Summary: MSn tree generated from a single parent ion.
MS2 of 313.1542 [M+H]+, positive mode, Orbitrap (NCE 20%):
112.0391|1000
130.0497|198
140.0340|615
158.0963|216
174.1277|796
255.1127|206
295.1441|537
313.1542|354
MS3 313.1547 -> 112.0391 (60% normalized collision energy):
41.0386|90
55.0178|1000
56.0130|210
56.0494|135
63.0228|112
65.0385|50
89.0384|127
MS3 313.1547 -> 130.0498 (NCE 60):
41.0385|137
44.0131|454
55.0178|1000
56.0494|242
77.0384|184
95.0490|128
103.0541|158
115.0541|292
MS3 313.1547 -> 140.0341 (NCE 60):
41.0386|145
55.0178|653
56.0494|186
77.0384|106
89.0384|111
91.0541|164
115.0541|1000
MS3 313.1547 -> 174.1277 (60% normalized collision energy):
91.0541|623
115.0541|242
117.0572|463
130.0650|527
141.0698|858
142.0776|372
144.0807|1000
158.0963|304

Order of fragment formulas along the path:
C18H21N2O3+ -(C13H15NO)-> C5H6NO2+
C18H21N2O3+ -(C12H15N)-> C6H6NO3+
C18H21N2O3+ -(C6H5NO3)-> C12H16N+
{"formula": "C18H20N2O3", "smiles": "CC1=CC(C)(C)N(C(=O)CN2C(=O)CCC2=O)c2ccccc21"}
